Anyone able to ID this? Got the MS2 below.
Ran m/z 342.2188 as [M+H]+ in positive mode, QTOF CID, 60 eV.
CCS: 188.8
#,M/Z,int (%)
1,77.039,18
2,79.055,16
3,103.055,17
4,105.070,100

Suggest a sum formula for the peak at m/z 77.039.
C6H5+
Key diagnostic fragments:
77.039 = phenyl
Determine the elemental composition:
C20H27N3O2
Notes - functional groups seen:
amide, tertiary amine, benzene ring, piperidine
What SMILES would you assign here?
Cc1ccccc1CN1CCC(NC(=O)c2cc(C(C)C)on2)CC1
Chemical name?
N-{1-[(2-methylphenyl)methyl]piperidin-4-yl}-5-(propan-2-yl)-1,2-oxazole-3-carboxamide
